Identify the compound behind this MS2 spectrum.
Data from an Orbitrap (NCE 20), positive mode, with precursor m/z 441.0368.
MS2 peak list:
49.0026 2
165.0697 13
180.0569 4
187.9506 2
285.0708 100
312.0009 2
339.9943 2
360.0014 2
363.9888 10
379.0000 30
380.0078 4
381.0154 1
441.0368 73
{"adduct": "[M+H]+", "neutral_mass": "440.0296", "fragments": "379.0000 C15H10BrF2N4O+, 363.9888 C15H9BrF2N3O+, 180.0569 C8H7FN3O+", "formula": "C17H15BrF2N4O3", "smiles": "c1c(C(=O)NOCCO)c(Nc2ccc(Br)cc2F)c(F)c2ncn(C)c12", "name": "Binimetinib"}
